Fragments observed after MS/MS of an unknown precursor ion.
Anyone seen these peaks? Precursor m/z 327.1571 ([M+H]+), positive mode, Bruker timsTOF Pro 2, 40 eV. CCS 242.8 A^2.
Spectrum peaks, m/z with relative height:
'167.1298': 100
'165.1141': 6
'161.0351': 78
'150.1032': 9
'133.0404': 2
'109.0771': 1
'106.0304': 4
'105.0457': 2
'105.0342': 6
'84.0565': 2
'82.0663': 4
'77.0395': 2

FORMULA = C16H18N6O2
GROUPS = amide, piperidine, furan, pyrazole
SMILES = Cn1cnnc1C1CCN(C(=O)c2cc(-c3ccco3)[nH]n2)CC1
